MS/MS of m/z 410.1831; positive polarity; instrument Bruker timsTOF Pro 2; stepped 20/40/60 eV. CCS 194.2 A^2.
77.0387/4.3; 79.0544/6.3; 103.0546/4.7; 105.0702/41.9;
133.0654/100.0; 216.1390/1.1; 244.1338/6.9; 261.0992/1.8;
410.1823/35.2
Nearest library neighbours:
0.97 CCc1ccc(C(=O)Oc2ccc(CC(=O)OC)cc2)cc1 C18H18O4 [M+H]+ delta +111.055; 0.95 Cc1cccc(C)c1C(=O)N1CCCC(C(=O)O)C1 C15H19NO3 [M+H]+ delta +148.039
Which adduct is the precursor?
[M+H]+
Top-ranked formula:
C21H23N5O4
What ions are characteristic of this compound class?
77.0387 = phenyl
Assigned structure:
Cc1cc(C)cc(C(=O)N2CCCC(c3nc(-c4cn(C)c(=O)[nH]c4=O)no3)C2)c1
